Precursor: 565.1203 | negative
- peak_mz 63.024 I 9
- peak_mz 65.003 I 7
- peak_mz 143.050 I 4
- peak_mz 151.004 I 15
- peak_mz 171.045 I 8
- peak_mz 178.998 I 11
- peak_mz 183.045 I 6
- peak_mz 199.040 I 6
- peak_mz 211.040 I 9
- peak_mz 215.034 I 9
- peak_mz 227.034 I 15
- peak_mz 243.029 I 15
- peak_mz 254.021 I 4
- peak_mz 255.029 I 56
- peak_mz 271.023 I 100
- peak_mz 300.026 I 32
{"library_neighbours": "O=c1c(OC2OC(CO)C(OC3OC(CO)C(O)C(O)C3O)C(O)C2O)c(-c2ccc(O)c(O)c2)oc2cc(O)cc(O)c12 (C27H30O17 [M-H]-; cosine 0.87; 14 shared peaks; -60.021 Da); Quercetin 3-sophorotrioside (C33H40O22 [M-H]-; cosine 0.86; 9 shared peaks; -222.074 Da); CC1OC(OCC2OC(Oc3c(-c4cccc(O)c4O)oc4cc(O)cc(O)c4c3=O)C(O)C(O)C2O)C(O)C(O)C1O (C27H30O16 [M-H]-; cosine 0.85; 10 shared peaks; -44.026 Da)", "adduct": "[M-H]-", "formula": "C25H26O15", "fragments": "300.026 C15H8O7-; 271.023 C14H7O6-; 255.029 C14H7O5-; 151.004 C7H3O4-; 63.024 C5H3-", "class": "Phenylpropanoids and polyketides > Flavonoids > Flavonoid glycosides", "np_class": "Shikimates and Phenylpropanoids > Flavonoids > Flavonols", "groups": "phenol, alcohol, glycoside, benzene ring", "name": "Quercetin 3-xylosyl-(1->2)-alpha-L-arabinofuranoside", "smiles": "O=c1c(OC2OC(CO)C(O)C2OC2OCC(O)C(O)C2O)c(-c2ccc(O)c(O)c2)oc2cc(O)cc(O)c12", "reported_from": "Persoonia gunnii, Cenarrhenes nitida, Bellendena montana, Andromeda polifolia", "instrument": "Orbitrap ID-X, MSn scans merged into one pseudo-MS2", "collision_energy": "merged NCE 20/40/45/60"}
